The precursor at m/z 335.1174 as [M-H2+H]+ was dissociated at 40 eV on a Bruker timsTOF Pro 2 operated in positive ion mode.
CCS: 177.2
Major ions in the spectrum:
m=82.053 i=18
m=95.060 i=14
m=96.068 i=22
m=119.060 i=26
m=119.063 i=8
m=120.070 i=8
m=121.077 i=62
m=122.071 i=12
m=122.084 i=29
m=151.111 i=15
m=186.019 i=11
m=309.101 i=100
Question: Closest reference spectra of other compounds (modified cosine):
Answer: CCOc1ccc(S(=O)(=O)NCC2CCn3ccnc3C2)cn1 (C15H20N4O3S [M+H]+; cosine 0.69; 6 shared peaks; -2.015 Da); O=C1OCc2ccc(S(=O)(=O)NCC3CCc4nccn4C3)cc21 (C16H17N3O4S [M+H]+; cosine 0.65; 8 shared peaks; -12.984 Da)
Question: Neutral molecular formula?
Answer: C15H20N4O3S
Question: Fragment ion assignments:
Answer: 309.101 C13H17N4O3S+; 122.084 C7H10N2+; 122.071 C6H8N3+; 121.077 C7H9N2+; 119.060 C7H7N2+; 96.068 C5H8N2+; 95.060 C5H7N2+; 82.053 C4H6N2+
Question: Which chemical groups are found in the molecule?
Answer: sulfonamide, pyridine, imidazole
Question: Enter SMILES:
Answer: CCOc1ccc(S(=O)(=O)NCC2CCc3nccn3C2)cn1
